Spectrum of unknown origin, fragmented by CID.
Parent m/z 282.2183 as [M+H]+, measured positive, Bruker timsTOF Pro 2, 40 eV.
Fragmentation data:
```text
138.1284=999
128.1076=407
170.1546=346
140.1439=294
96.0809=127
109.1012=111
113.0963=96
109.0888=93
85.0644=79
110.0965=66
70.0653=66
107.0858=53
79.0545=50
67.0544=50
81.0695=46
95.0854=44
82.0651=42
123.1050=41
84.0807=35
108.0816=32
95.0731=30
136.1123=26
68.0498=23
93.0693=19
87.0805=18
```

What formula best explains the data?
C15H27N3O2
Structure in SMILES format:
CCCc1noc(CN2CCCC2(CCC)COC)n1
Which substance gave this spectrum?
5-{[2-(methoxymethyl)-2-propylpyrrolidin-1-yl]methyl}-3-propyl-1,2,4-oxadiazole
